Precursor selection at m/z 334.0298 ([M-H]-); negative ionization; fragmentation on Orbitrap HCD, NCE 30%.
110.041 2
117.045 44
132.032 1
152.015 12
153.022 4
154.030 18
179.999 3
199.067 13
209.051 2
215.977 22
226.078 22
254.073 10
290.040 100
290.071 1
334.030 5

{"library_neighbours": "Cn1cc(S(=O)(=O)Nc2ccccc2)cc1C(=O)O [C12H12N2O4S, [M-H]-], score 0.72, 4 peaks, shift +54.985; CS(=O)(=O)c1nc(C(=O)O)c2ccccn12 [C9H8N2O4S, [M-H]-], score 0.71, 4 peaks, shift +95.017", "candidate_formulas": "C14H10FN3O4S (-1.6 ppm), C14H16ClF2NS2 (-3.0 ppm), C20H5F4N (+3.8 ppm), C13H13F3NO2PS (+4.2 ppm); 49 CHNOPSFCl formulas within 5 ppm", "formula": "C14H10FN3O4S", "fragments": "290.040 C13H9FN3O2S-; 179.999 C7H4N2O2S-; 117.045 C7H5N2-", "groups": "carboxylic acid; aniline nitrogen; sulfonamide; benzene ring; pyridine; aryl fluoride", "smiles": "O=C(O)c1cc(F)ccc1NS(=O)(=O)c1c[nH]c2ncccc12"}
